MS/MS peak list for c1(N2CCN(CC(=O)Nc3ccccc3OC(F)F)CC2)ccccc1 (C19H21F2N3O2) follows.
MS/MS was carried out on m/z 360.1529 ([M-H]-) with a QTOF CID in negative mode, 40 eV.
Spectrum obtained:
108.0456:100 [C6H6NO-]
118.0332:59
118.0280:24 [C7H4NO-]
90.0349:10 [C6H4N-]
310.1555:2 [C18H20N3O2-]
